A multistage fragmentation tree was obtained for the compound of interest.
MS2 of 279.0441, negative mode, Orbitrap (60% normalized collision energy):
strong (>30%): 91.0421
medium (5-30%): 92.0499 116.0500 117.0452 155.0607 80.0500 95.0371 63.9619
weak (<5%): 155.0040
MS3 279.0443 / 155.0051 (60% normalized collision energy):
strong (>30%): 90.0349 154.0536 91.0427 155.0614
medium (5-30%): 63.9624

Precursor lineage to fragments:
C12H11N2O4S-, minus C6H6NO2 gives C6H5NO2S-
{"adduct": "[M-H]-", "formula": "C12H12N2O4S", "smiles": "Cn1cc(S(=O)(=O)Nc2ccccc2)cc1C(=O)O"}
